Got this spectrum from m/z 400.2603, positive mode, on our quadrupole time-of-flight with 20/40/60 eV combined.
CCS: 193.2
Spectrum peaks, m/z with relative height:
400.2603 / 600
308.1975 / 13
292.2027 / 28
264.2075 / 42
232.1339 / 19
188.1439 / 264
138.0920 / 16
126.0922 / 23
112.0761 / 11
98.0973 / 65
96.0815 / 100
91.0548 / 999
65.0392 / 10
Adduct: [M+H]+
Formula: C23H33N3O3
Smiles: N1(CC2CCN(C(=O)OCc3ccccc3)CC2)CCCN(C(=O)C2CC2)CC1
